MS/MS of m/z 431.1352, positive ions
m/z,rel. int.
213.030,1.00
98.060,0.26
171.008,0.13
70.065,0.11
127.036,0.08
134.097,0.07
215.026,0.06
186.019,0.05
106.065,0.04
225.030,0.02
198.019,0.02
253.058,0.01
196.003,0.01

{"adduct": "[M+H]+", "neutral_mass": "430.1275", "candidate_formulas": "C21H20F2N4O2S (+1.0 ppm), C28H24Cl2 (+5.6 ppm), C23H19ClN6O (-6.9 ppm); 245 CHNOPSFCl formulas within 10 ppm", "formula": "C21H20F2N4O2S", "fragments": "213.030 C9H7F2N2S+, 134.097 C9H12N+, 98.060 C5H8NO+, 70.065 C4H8N+", "groups": "amide; secondary amine; benzene ring; thiazole; aryl fluoride", "smiles": "CC(C)(NCC(=O)Nc1nc(-c2ccc(F)c(F)c2)cs1)C(=O)Nc1ccccc1", "name": "2-[({[4-(3,4-difluorophenyl)-1,3-thiazol-2-yl]carbamoyl}methyl)amino]-2-methyl-N-phenylpropanamide", "instrument": "Bruker timsTOF Pro 2", "collision_energy": "60 eV", "ccs": "204.5"}
